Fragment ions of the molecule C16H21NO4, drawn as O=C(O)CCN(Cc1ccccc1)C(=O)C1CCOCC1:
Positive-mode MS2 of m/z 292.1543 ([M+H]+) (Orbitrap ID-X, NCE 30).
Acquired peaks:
up to 5%: 57.0698 [C4H9+] 140.0705 [C7H10NO2+] 162.0914 [C10H12NO+]
5 to 30%: 67.0541 [C5H7+] 85.0647 [C5H9O+] 120.0807 [C8H10N+] 180.1021 [C10H14NO2+]
over 30%: 91.0541 [C7H7+]
